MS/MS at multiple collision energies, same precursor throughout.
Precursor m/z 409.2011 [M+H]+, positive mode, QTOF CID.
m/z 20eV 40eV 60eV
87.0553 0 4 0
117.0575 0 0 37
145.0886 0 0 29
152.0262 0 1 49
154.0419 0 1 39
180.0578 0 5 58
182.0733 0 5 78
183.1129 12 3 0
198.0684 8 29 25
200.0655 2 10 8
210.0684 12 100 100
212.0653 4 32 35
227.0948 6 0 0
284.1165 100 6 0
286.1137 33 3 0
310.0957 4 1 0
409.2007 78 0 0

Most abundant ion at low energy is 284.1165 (C13H19ClN3O2+); at high energy it is 210.0684 (C11H13ClNO+).
Q: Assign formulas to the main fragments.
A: 284.1165 C13H19ClN3O2+, 210.0684 C11H13ClNO+, 198.0684 C10H13ClNO+, 183.1129 C9H15N2O2+, 182.0733 C10H13ClN+, 180.0578 C10H11ClN+, 154.0419 C8H9ClN+, 152.0262 C8H7ClN+
Q: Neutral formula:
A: C20H29ClN4O3
Q: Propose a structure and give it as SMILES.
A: O=C(CNC(=O)NCC1CCCC1)NCc1cc(Cl)ccc1N1CCOCC1
